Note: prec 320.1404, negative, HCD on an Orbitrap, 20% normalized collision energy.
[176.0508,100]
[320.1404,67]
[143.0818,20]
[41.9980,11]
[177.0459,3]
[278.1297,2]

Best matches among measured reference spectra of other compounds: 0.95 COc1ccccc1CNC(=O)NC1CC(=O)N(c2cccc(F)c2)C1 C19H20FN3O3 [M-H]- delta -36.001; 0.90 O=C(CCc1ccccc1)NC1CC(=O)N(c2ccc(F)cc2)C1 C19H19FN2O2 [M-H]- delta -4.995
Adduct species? [M-H]-
Possible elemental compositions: C14H20ClN7 (+2.5 ppm), C14H22F3N3S (-3.0 ppm), C16H20FN3O3 (-3.7 ppm), C14H19F4N3O (+3.9 ppm); 17 CHNOPSFCl formulas within 5 ppm
What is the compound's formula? C16H20FN3O3
Characteristic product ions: 41.9980 = cyanate
What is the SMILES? O=C(NC1CC(=O)N(c2cccc(F)c2)C1)N1CCC(O)CC1
